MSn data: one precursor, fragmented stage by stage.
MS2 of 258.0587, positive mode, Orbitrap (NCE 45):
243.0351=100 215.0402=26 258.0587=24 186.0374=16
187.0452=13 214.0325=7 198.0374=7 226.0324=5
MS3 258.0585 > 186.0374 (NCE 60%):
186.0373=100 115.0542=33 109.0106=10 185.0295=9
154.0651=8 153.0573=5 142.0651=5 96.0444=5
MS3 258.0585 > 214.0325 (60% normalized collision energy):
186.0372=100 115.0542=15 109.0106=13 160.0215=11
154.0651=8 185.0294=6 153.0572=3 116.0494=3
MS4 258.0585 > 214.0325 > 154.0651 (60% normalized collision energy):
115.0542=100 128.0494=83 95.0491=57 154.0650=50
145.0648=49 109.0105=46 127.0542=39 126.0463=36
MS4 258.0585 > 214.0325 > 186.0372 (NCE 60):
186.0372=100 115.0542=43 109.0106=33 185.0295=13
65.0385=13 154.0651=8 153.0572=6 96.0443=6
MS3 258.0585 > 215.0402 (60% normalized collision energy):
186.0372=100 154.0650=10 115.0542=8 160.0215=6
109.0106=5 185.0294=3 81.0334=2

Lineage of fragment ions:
C14H12NO2S+ -(C2H4O)-> C12H8NOS+ -(COS)-> C11H8N+
C14H12NO2S+ -(C2H4O)-> C12H8NOS+ -(CO)-> C11H8NS+
C14H12NO2S+ -(C2H3O)-> C12H9NOS+
Which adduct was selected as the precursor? [M+H]+. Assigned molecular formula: C14H11NO2S. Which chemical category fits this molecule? Benzenoids > Phenols > Methoxyphenols. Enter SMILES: c1(O)ccc(-c2nc3ccccc3s2)cc1OC.
